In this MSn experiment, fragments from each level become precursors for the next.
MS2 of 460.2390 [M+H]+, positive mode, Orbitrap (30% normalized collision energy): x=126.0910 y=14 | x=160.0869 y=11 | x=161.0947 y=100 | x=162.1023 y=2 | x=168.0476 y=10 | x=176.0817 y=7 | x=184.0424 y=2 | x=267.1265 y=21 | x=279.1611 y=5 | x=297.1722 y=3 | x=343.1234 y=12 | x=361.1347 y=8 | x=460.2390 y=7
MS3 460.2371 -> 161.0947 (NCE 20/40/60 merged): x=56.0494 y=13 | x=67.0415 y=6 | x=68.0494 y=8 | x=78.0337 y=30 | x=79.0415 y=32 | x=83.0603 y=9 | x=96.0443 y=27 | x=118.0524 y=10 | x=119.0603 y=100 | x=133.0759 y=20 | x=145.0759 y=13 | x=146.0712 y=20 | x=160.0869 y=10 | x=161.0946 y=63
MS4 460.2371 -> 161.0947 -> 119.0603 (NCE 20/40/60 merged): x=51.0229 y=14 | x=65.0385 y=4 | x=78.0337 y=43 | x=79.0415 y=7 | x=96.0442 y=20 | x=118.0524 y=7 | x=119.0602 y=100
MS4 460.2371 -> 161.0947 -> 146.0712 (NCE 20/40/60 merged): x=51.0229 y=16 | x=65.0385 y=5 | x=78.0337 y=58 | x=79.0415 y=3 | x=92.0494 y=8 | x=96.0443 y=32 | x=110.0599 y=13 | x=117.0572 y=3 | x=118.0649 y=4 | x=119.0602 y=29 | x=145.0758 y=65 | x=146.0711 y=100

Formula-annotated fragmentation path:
C23H34N5O3S+ -(C14H23N2O3S)-> C9H11N3+ -(C2H4N)-> C7H7N2+
C23H34N5O3S+ -(C14H23N2O3S)-> C9H11N3+ -(CH3)-> C8H8N3+
FORMULA	C23H33N5O3S
SMILES	Cc1c(C(=O)N2CCC(C)CC2)c(S(=O)(=O)N2CCN(c3ccccn3)CC2)c(C)n1C
NAME	1-(PYRIDIN-2-YL)-4-{[1,2,5-TRIMETHYL-4-(4-METHYLPIPERIDINE-1-CARBONYL)-1H-PYRROL-3-YL]SULFONYL}PIPERAZINE
